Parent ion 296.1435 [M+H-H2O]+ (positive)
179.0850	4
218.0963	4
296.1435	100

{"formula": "C22H19NO", "precursor_ion": "C22H18N+", "fragments": "218.0963 C16H12N+; 179.0850 C14H11+", "smiles": "OC(Cc1c[nH]c2ccccc12)(c1ccccc1)c1ccccc1", "instrument": "Orbitrap ID-X", "collision_energy": "20% (normalized)"}
